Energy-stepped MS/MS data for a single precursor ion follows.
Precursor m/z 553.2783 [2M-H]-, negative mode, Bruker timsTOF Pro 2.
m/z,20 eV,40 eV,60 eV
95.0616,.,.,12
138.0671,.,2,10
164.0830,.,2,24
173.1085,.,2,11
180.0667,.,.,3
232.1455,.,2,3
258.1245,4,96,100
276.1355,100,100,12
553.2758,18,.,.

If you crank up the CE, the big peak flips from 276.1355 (C14H18N3O3-) to 258.1245 (C14H16N3O2-).
Formula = C14H19N3O3
Smiles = C1(C(=O)O)CC2CC(NC(=O)c3[nH]nc(C)c3C)C2C1
